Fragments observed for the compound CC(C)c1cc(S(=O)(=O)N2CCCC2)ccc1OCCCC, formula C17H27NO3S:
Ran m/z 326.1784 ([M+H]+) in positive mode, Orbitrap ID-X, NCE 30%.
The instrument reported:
s [> 30 %]: 70.0651 [C4H8N+] 135.0804 [C9H11O+] 255.1051 [C13H19O3S+]
m [5–30 %]: 107.0491 151.0754 199.0424 [C9H11O3S+] 207.1382 209.1538
w [≤ 5 %]: 57.0698 [C4H9+] 326.1783 [C17H28NO3S+]
